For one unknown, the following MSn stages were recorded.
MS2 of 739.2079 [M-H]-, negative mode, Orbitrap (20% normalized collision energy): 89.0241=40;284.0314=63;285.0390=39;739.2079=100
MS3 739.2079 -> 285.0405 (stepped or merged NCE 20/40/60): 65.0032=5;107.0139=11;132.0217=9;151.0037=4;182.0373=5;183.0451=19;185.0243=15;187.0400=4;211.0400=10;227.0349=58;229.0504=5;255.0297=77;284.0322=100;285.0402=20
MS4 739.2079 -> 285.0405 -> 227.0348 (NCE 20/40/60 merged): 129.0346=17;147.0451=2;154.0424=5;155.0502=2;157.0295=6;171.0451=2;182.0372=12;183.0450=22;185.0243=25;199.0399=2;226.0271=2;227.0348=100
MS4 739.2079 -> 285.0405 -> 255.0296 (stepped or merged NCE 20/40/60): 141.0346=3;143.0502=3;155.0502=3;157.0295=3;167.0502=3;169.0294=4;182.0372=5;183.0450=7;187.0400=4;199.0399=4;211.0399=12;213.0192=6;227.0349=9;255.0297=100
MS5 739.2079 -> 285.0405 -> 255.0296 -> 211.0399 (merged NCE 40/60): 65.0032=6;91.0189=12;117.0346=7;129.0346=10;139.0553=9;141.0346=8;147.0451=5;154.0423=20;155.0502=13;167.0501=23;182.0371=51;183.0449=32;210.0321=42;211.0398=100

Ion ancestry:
C33H39O19- -(C18H30O13)-> C15H9O6- -(C2H2O2)-> C13H7O4-
C33H39O19- -(C18H30O13)-> C15H9O6- -(CH2O)-> C14H7O5- -(CO2)-> C13H7O3-
Q: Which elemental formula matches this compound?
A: C33H40O19
Q: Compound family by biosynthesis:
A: Shikimates and Phenylpropanoids > Flavonoids
Q: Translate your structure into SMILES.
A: CC1OC(OCC2OC(Oc3c(-c4ccc(O)cc4)oc4cc(O)cc(O)c4c3=O)C(OC3OC(C)C(O)C(O)C3O)C(O)C2O)C(O)C(O)C1O
Q: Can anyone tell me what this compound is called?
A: Clitorin
Q: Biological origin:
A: Lysimachia nummularia, Lysimachia fortunei and others
